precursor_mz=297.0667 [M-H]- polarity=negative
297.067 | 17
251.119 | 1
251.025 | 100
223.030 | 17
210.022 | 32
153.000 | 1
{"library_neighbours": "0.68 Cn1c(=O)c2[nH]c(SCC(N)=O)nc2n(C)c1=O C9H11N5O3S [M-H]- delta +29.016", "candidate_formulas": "C11H14N4O4S (+1.3 ppm), C13H21Cl2FS (+4.9 ppm), C11H17ClF2N2OS (+7.2 ppm); 54 CHNOPSFCl formulas within 10 ppm", "formula": "C11H14N4O4S", "smiles": "CCOC(=O)CSc1nc2c([nH]1)c(=O)n(C)c(=O)n2C", "instrument": "Bruker timsTOF Pro 2", "collision_energy": "20 eV", "ccs": "166.3"}
